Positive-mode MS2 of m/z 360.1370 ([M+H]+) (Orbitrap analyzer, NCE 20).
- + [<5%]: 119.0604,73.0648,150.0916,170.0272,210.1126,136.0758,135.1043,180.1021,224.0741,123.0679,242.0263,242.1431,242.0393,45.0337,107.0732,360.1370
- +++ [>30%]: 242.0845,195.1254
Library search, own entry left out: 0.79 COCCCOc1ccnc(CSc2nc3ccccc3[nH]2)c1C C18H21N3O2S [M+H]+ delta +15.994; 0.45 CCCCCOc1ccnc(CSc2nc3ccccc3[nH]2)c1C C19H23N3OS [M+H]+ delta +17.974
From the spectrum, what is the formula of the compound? C18H21N3O3S
Formula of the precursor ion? C18H22N3O3S+
What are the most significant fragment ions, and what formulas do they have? 242.0845 C11H16NO3S+, 195.1254 C11H17NO2+, 150.0916 C9H12NO+, 119.0604 C7H7N2+, 73.0648 C4H9O+
Tentative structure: COCCCOc1ccnc(C[S+]([O-])c2nc3ccccc3[nH]2)c1C
Which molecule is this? Rabeprazole
